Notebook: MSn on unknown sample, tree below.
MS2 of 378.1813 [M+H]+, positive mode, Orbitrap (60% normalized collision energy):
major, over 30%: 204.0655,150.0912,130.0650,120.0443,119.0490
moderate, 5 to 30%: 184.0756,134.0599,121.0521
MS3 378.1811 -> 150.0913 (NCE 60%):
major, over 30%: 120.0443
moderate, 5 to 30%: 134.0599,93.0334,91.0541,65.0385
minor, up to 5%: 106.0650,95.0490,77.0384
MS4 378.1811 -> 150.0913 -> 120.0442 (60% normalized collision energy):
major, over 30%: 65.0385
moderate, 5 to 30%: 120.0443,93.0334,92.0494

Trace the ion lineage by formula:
C22H24N3O3+ -(C13H12N2O2)-> C9H12NO+ -(C2H6)-> C7H6NO+
Q: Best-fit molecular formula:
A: C22H23N3O3
Q: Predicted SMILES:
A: COc1ccccc1N1CCN(C(=O)c2cc(-c3ccc(C)cc3)on2)CC1
